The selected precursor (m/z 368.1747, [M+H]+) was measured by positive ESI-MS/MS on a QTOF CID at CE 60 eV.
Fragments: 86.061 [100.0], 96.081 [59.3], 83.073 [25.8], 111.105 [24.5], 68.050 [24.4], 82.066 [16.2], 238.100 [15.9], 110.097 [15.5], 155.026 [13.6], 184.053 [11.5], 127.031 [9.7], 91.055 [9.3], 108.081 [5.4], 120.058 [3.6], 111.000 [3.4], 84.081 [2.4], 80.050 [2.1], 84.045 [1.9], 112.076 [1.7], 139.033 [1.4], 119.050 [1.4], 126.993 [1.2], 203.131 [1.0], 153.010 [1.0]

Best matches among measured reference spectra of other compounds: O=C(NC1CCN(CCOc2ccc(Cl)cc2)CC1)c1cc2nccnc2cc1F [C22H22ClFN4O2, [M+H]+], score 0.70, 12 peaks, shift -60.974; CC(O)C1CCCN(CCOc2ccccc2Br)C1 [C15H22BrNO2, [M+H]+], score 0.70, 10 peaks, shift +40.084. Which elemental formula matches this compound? C18H26ClN3O3. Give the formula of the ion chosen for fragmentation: C18H27ClN3O3+. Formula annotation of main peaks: 111.105 C7H13N+, 96.081 C6H10N+, 86.061 C4H8NO+, 83.073 C5H9N+, 68.050 C4H6N+. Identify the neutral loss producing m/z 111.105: C11H14ClN2O3. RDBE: 7. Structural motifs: amide; alcohol; secondary amine; tertiary amine; benzene ring; piperidine; pyrrolidine. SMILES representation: O=C(NC1CCN(CCOc2ccc(Cl)cc2)CC1)C1CC(O)CN1.
